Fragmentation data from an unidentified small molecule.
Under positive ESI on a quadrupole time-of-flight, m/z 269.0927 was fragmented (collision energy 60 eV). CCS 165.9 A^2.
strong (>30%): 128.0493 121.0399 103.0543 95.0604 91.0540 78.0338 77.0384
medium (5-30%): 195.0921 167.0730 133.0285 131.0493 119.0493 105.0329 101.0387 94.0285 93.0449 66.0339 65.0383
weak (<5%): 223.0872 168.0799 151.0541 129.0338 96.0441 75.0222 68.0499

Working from [M+H]+: M = 269.0927 - 1.0073 = 268.0854 Da.
A 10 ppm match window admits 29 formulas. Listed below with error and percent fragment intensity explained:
C15H12N2O3 +2.4 ppm, 97%
C9H13N6O2P +6.2 ppm, 97%
C8H9FN8O2 +8.1 ppm, 96%
Result: C15H12N2O3 (+2.4 ppm, RDBE 11). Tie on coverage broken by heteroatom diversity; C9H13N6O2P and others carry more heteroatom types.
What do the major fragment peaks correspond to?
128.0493 C9H6N+, loss of C6H7NO3
121.0399 C6H5N2O+, loss of C9H8O2
103.0543 C8H7+, loss of C7H6N2O3
95.0604 C5H7N2+, loss of C10H6O3
91.0540 C7H7+, loss of C8H6N2O3; benzyl/tropylium
78.0338 C5H4N+, loss of C10H9NO3
77.0384 C6H5+, loss of C9H8N2O3; phenyl
Fragment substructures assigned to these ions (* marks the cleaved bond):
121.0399 *C(=O)Nc1cccnc1
95.0604 *Nc1cccnc1
91.0540 *Cc1ccccc1*
78.0338 *c1cccnc1
The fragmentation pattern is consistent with O=C1OC(C(=O)Nc2cccnc2)Cc2ccccc21, formula C15H12N2O3.
